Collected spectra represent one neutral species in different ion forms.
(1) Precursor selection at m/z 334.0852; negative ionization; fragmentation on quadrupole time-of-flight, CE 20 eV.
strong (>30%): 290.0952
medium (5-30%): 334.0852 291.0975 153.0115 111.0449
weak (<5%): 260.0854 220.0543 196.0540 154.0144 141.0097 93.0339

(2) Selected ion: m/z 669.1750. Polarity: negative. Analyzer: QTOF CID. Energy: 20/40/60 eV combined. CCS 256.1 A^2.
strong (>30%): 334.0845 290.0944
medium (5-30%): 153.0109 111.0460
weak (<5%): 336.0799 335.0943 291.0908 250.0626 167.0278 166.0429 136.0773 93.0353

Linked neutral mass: 335.0925 from 334.0852 as [M-H]-; 335.0911 from 669.1750 as [2M-H]-
Formula: C17H18ClNO4
Fragments: from the [M-H]- precursor, 290.0952 C16H17ClNO2-; 153.0115 C8H6ClO-; 111.0449 C6H7O2-
Smiles: CC(c1ccc(C(=O)O)o1)N1CCOC(c2ccc(Cl)cc2)C1
